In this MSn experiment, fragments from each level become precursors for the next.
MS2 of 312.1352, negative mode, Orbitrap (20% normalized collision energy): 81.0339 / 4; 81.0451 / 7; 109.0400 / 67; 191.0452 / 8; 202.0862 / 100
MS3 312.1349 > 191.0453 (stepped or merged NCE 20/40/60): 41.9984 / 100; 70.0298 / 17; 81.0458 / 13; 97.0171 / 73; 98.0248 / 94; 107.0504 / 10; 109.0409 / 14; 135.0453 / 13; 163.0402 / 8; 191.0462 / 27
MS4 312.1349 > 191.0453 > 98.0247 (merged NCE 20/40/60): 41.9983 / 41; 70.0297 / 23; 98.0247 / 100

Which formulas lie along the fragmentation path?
C17H18N3O3- -(C8H11N)-> C9H7N2O3- -(C5H3NO)-> C4H4NO2-
Q: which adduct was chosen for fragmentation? [M-H]-. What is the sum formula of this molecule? C17H19N3O3. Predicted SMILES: Cc1ccc(NC(=O)CCC(=O)NN=Cc2ccco2)c(C)c1.
